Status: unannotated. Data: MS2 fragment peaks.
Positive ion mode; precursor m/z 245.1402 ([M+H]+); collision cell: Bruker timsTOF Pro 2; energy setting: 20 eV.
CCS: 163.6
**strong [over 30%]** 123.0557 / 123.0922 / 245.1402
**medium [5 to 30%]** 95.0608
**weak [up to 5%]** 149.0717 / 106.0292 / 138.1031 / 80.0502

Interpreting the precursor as [M+H]+ gives M = 245.1402 - 1.0073, i.e. 244.1329 Da.
Neutral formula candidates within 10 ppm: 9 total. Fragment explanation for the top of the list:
C5H18ClFN8 +0.9 ppm, 96%
C13H16N4O +2.1 ppm, 100%
C10H17FN4O2 -2.6 ppm, 96%
Preferred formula C13H16N4O -- +2.1 ppm, RDBE 8, strongest fragment support.
Fragment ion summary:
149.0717 C8H9N2O+, loss of C5H8N2
123.0922 C7H11N2+, loss of C6H6N2O
123.0557 C6H7N2O+, loss of C7H10N2
106.0292 C6H4NO+, loss of C7H13N3
95.0608 C5H7N2+, loss of C8H10N2O
Give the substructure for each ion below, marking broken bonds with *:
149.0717 *C(C)NC(=O)c1cccnc1
123.0922 *C(C)c1cnn(CC)c1
123.0557 *NC(=O)c1cccnc1
106.0292 *C(=O)c1cccnc1
Final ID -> CCn1cc(C(C)NC(=O)c2cccnc2)cn1 | C13H16N4O
